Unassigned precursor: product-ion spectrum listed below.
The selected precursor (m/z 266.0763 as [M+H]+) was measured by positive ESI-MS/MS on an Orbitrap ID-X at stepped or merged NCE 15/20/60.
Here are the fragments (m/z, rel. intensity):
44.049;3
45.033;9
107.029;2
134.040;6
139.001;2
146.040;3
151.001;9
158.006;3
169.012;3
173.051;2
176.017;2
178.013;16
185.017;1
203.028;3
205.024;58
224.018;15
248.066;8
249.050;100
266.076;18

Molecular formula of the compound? C12H12FN3OS. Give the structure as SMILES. NCCNC(=O)c1ncsc1-c1cccc(F)c1. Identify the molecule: N-(2-Aminoethyl)-5-(3-fluorophenyl)-1,3-thiazole-4-carboxamide.
